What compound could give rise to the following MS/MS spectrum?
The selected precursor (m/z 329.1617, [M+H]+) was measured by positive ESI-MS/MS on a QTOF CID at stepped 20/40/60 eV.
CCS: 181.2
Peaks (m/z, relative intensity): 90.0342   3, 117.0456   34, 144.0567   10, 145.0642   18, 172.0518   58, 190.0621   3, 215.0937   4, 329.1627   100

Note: [M+H]+ assumed; M = 329.1617 - 1.0073 = 328.1544 Da.
Tolerance 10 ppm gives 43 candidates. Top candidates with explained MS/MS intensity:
C14H21FN4O4 -0.8 ppm, 100%
C15H25N2O4P -2.3 ppm, 100%
C17H20N4O3 +2.7 ppm, 100%
Rather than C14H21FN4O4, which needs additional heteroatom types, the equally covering C17H20N4O3 is selected (+2.7 ppm, RDBE 10).
Interpretation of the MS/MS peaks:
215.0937 C11H11N4O+, loss of C6H10O2
172.0518 C9H6N3O+, loss of C8H15NO2
144.0567 C8H6N3+, loss of C9H15NO3
90.0342 C6H4N+, loss of C11H17N3O3
Suggested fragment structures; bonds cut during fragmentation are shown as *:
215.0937 *CCN(*)C(=O)c1ccc2c(N)ncnc2c1
172.0518 *C(=O)c1ccc2c(N)ncnc2c1
144.0567 *c1ccc2c(N)ncnc2c1
Result: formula C17H20N4O3, SMILES Nc1ncnc2cc(C(=O)N3CCOCC3C3CCCO3)ccc12
